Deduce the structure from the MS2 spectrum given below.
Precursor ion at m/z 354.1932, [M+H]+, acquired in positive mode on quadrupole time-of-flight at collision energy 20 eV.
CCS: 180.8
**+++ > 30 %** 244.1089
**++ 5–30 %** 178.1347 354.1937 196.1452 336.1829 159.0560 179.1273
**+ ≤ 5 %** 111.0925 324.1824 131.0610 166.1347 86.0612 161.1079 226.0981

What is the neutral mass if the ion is [M+H]+? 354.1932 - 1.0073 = 353.1859 Da.
Accurate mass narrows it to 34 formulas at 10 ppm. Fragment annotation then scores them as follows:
C10H25FN9O2P +1.8 ppm, 93%
C19H23N5O2 +2.1 ppm, 96%
C16H29F2NO3S +6.5 ppm, 89%
Coverage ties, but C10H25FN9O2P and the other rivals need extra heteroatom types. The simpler C19H23N5O2 is right (+2.1 ppm; RDBE 11).
Fragment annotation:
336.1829 C19H22N5O+, loss of water (H2O)
324.1824 C18H22N5O+, loss of formaldehyde (CH2O)
244.1089 C13H14N3O2+, loss of C6H10N2
196.1452 C10H18N3O+, loss of C9H6N2O
178.1347 C10H16N3+, loss of C9H8N2O2
159.0560 C9H7N2O+, loss of C10H17N3O
111.0925 C6H11N2+, loss of C13H13N3O2
Hence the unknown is Cc1nn(C)c(C)c1C1OCCC1NC(=O)Cc1n[nH]c2ccccc12, corresponding to C19H23N5O2.
